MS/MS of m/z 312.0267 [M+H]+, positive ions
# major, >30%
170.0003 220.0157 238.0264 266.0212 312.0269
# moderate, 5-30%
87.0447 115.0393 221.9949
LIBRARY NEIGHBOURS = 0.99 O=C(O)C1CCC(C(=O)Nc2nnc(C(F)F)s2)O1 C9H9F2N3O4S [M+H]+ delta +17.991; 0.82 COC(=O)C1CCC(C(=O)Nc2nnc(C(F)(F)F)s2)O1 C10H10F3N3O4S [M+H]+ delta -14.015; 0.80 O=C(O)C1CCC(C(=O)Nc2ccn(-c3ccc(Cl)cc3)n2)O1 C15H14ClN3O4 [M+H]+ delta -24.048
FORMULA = C9H8F3N3O4S
RDBE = 6
GROUPS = carboxylic acid, amide, trifluoromethyl
SMILES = O=C(O)C1CCC(C(=O)Nc2nnc(C(F)(F)F)s2)O1
INSTRUMENT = Bruker timsTOF Pro 2
COLLISION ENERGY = 20 eV
CCS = 157.1
